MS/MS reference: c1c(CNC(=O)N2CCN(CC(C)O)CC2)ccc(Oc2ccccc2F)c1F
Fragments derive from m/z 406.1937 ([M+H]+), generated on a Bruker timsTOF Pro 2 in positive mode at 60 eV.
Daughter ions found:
strong (>30%): 98.097 127.124 145.134 219.062
medium (5-30%): 70.066 72.081 83.061 84.069 84.081 87.092 95.030 102.092 170.053 171.061 191.067
CCS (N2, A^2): 189.8
